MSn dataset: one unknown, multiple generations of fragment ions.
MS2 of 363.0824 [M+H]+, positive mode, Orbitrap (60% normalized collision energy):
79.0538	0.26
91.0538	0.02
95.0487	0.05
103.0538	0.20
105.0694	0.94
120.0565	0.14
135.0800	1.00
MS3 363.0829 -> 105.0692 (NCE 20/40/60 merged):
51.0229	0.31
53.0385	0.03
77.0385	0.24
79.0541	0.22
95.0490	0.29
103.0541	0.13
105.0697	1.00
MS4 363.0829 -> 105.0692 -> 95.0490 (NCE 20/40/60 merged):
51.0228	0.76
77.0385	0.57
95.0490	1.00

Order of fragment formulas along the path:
C17H19N2O3S2+ -(C9H10N2O3S2)-> C8H9+
formula: C17H18N2O3S2
smiles: COc1ccc(CCNc2nc3c(S(C)(=O)=O)cccc3s2)cc1
name: 4-methanesulfonyl-N-[2-(4-methoxyphenyl)ethyl]-1,3-benzothiazol-2-amine
